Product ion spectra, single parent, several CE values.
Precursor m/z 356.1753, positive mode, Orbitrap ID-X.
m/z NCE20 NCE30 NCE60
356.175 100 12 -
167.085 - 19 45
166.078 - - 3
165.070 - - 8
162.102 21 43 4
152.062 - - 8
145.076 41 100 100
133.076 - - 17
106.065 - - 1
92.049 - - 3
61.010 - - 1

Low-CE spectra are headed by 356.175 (C23H22N3O+); high-CE spectra are headed by 145.076 (C9H9N2+).
- which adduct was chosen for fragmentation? [M+H]+
- Empirical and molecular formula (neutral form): C23H21N3O
- Suggested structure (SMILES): O=C(NCCc1nc2ccccc2[nH]1)C(c1ccccc1)c1ccccc1
